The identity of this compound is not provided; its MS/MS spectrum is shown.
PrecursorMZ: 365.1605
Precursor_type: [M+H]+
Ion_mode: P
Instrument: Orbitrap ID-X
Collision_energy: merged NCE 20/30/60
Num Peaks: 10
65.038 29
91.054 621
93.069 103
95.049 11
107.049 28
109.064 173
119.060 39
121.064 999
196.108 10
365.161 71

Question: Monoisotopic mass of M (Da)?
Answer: 364.1535
Question: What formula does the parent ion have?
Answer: C20H21N4O3+
Question: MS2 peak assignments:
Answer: 121.064 C8H9O+; 119.060 C7H7N2+; 109.064 C7H9O+; 93.069 C7H9+; 91.054 C7H7+
Question: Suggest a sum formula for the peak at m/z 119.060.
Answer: C7H7N2+
Question: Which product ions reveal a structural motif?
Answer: 91.054 = benzyl/tropylium
Question: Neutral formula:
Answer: C20H20N4O3
Question: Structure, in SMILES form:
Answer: c12cc(C(=O)N3CCNC(=O)C3)ccc1n(Cc1ccccc1OC)cn2
